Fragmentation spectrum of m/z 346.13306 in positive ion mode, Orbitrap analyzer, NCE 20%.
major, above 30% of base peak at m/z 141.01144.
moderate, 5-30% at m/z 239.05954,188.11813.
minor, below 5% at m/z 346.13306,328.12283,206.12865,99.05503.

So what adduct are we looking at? [M+H]+
Anyone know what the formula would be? C16H19N5O2S
Please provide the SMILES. C(C(=O)Nc1ccccc1C)C(C)=NNC(=O)Cc1csc(N)n1
